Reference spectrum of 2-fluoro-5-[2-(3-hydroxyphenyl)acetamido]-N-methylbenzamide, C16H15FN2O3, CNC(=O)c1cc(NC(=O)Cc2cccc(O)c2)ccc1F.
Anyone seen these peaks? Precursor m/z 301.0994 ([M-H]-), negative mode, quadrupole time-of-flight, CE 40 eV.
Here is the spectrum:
- Abundant, > 30 %: 107.0507
- Less abundant, 5–30 %: 136.0203
- Low abundance, ≤ 5 %: 79.0553
CCS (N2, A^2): 162.4
